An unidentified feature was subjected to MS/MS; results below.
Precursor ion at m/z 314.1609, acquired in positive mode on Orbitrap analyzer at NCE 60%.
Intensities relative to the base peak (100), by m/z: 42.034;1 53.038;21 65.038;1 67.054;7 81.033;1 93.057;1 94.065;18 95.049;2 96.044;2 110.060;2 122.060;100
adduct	[M+H]+
neutral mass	313.1539
formula	C16H19N5O2
smiles	COc1ccc(CN2CCC(NC(=O)c3cnccn3)C2)cn1
name	N-{1-[(6-METHOXYPYRIDIN-3-YL)METHYL]PYRROLIDIN-3-YL}PYRAZINE-2-CARBOXAMIDE
